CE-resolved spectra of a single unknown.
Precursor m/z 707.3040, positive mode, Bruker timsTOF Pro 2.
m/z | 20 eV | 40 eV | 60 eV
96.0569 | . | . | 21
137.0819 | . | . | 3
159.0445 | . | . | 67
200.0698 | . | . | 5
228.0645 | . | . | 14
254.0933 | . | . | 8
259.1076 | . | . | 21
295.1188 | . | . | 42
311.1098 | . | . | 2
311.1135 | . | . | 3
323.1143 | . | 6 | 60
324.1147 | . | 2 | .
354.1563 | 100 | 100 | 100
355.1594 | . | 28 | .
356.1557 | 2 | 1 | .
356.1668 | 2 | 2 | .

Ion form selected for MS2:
[2M+H]+
Fragment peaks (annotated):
354.1563 C18H20N5O3+, 323.1143 C17H15N4O3+, 295.1188 C16H15N4O2+, 259.1076 C14H15N2O3+, 228.0645 C13H10NO3+, 159.0445 C10H7O2+, 96.0569 C4H6N3+
Chemical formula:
C18H19N5O3
Proposed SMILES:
C(=O)(c1cc2cccc(C)c2o1)N1Cc2nnc(C)n2CC1C(=O)NC
